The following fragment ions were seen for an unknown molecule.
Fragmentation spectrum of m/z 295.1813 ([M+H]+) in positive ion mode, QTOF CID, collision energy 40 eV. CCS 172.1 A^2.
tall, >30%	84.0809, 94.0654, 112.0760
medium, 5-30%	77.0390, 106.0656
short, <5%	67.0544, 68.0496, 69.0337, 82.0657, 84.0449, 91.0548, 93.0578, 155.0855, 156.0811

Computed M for [M+H]+: 295.1813 - 1.0073 = 294.1740
The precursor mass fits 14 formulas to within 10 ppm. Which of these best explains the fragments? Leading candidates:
C16H23FN2O2 -1.1 ppm, 98%
C19H22N2O +2.8 ppm, 100%
C12H19FN8 +8.0 ppm, 100%
The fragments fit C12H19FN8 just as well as C19H22N2O, but the true formula is C19H22N2O (+2.8 ppm, RDBE 10).
Fragments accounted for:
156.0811 C11H10N+, loss of C8H13NO
112.0760 C6H10NO+, loss of C13H13N
106.0656 C7H8N+, loss of C12H15NO
94.0654 C6H8N+, loss of C13H15NO
91.0548 C7H7+, loss of C12H16N2O; benzyl/tropylium
84.0809 C5H10N+, loss of C14H13NO; tetrahydropyridinium (piperidine type)
77.0390 C6H5+, loss of C13H18N2O; phenyl
Possible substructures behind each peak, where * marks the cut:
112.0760 *C(=O)C1CCNCC1
106.0656 *Cc1ccccc1N*
94.0654 *Nc1ccccc1*
91.0548 *Cc1ccccc1
It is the C19H22N2O compound drawn as c1ccccc1Cc1ccccc1NC(=O)C1CCNCC1.
